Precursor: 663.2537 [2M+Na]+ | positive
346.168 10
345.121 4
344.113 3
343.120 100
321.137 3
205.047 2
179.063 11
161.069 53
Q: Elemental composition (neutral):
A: C15H20N4O2S
Q: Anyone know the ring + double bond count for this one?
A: 8
Q: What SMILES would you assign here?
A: CCc1nc(C(C)NC(=O)Nc2nc(C)ccc2OC)cs1
Q: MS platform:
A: Bruker timsTOF Pro 2
Q: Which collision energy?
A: stepped 20/40/60 eV
Q: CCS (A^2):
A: 261.1
